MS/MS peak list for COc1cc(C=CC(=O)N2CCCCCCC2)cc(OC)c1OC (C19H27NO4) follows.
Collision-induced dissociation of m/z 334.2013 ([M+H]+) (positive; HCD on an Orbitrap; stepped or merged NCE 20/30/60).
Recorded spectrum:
big peaks (above 30% of base peak): 221.081 | mid-size peaks (5-30%): 190.063 334.202 193.086 178.063 114.128 163.039 162.068 55.054 191.034 206.058 147.044 175.039 | small peaks (below 5%): 161.060 140.107 176.047 135.044 112.112
